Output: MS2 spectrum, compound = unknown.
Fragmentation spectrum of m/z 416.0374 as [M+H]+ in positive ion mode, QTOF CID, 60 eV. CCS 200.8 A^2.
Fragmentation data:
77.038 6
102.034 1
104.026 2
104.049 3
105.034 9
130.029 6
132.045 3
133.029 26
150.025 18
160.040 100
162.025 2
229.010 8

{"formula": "C18H13N3O5S2", "smiles": "CS(=O)(=O)c1ccc2nc(NC(=O)CN3C(=O)c4ccccc4C3=O)sc2c1"}
